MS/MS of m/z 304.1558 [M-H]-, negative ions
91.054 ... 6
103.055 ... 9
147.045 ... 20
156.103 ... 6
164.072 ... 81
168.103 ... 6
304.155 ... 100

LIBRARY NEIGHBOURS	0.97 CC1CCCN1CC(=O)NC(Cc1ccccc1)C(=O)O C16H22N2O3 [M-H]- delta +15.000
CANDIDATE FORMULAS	C17H23NO4 (+1.2 ppm), C14H24FNO5 (-2.5 ppm), C12H24ClN5O2 (+4.0 ppm), C17H24ClN3 (-9.2 ppm); 18 CHNOPSFCl formulas within 10 ppm
FORMULA	C17H23NO4
SMILES	CC1CCC(CCC(=O)NC(Cc2ccccc2)C(=O)O)O1
INSTRUMENT	Bruker timsTOF Pro 2
COLLISION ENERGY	stepped 20/40/60 eV
CCS	250.9
